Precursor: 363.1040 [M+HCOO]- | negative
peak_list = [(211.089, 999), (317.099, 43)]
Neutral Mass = 318.1050
Formula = C13H19FN2O4S
Fragments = 317.099 C13H18FN2O4S-, 211.089 C10H12FN2O2-
Smiles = CCOc1ccc(CNC(=O)NCCS(C)(=O)=O)cc1F
Instrument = Bruker timsTOF Pro 2
Collision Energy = stepped 20/40/60 eV
Ccs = 185.4
